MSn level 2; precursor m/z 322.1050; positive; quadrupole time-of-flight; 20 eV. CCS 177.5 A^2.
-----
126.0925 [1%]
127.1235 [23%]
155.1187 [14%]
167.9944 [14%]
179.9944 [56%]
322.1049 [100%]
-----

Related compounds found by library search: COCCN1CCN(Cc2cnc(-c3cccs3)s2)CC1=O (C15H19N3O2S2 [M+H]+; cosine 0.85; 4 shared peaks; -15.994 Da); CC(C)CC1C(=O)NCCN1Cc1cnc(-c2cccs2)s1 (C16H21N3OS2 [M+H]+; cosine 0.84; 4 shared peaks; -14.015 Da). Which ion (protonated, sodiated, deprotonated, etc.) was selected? [M+H]+. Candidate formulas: C15H19N3OS2 (+2.4 ppm), C14H15F4NO3 (-3.4 ppm), C9H21F2N3O3S2 (-4.7 ppm), C15H13F6N (+7.8 ppm); 63 CHNOPSFCl formulas within 10 ppm. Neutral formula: C15H19N3OS2. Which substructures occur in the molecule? lactam, tertiary amine, piperazine, thiophene, thiazole. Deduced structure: CN1CCN(Cc2cnc(-c3cccs3)s2)C(C)(C)C1=O.
